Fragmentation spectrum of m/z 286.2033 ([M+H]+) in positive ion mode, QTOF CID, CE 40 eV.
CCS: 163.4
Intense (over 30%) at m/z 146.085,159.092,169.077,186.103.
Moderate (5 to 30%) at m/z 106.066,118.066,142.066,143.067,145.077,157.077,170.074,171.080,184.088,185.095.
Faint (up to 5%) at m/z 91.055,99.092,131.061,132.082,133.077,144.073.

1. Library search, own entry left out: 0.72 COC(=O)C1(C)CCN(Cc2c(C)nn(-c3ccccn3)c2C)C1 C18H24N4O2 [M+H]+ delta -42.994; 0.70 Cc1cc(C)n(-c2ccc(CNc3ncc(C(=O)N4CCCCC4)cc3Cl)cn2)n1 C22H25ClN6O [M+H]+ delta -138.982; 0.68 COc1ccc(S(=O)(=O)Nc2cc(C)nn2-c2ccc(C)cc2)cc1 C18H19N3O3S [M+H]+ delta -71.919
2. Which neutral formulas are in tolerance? C16H23N5 (+2.4 ppm), C10H25F2N5O2 (-5.6 ppm), C15H27NO4 (+7.1 ppm); 6 CHNOPSFCl formulas within 10 ppm
3. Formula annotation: C16H23N5
4. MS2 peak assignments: 186.103 C11H12N3+, 170.074 C10H8N3+, 169.077 C11H9N2+, 159.092 C10H11N2+, 146.085 C9H10N2+
5. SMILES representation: CN1CCN(Cc2cccc(NCc3cc[nH]n3)c2)CC1
